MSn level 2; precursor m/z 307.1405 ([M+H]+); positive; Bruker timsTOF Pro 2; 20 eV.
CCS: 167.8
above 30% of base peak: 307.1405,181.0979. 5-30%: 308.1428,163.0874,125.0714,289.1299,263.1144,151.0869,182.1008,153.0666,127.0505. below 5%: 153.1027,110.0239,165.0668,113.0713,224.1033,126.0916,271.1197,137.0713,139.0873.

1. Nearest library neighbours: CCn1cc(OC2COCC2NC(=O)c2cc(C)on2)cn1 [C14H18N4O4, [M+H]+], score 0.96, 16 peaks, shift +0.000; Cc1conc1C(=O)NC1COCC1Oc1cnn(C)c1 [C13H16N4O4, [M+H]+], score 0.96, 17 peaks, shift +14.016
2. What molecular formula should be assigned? C14H18N4O4
3. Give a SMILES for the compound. CCn1cc(OC2COCC2NC(=O)c2nocc2C)cn1
